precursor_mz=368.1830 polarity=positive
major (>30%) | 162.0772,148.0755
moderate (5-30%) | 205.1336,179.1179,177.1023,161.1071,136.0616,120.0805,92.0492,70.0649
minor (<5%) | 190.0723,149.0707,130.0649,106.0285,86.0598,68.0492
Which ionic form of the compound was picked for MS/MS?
[M+H]+
Candidate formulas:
C18H21N7O2 (+0.1 ppm), C10H22F5N7O2 (+0.6 ppm), C17H31ClFNO2S (+2.5 ppm), C23H26FNS (-3.5 ppm), C17H25F4NO3 (-3.6 ppm); 28 CHNOPSFCl formulas within 5 ppm
Proposed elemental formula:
C18H21N7O2
Formula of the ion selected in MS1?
C18H22N7O2+
Output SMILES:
CC(C(=O)N(C)C1CCOC1c1cccnc1)n1cnc2c(N)ncnc21
Instrument:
Orbitrap ID-X
Which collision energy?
NCE 45%
